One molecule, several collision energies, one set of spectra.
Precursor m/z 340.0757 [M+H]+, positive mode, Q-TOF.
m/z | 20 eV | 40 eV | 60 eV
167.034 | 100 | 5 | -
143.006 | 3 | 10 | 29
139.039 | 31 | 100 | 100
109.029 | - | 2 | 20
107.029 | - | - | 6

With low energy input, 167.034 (C8H7O4+) is the prominent product ion; with high energy input, 139.039 (C7H7O3+) is.
Exercise: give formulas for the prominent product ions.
167.034 C8H7O4+, 143.006 C7H5ClF+, 139.039 C7H7O3+, 109.029 C6H5O2+
What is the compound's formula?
C16H15ClFNO4
Translate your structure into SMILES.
Cc1occc(=O)c1OCC(=O)N(C)Cc1ccc(F)c(Cl)c1
